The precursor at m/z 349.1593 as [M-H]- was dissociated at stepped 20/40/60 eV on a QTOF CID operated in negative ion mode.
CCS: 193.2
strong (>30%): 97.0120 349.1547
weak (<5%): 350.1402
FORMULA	C18H26N2O3S
PRECURSOR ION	C18H25N2O3S-
SMILES	COC(C)(C(=O)N1CCC(NC(=O)c2ccc(C)s2)CC1)C1CC1
